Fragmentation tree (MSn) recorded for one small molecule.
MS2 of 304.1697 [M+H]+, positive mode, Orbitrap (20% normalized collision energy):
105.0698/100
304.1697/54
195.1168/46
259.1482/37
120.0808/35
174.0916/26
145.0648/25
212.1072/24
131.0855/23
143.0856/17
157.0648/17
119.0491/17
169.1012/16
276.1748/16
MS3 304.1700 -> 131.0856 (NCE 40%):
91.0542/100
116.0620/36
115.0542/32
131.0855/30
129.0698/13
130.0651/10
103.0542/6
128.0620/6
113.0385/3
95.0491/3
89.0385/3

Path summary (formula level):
C21H22NO+ -(C11H11NO)-> C10H11+
1. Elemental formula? C21H21NO
2. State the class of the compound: Piperidinones
3. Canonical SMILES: Cc1ccc(C=C2CNCC(=Cc3ccc(C)cc3)C2=O)cc1
4. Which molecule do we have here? Ubiquitin Isopeptidase Inhibitor II, F6
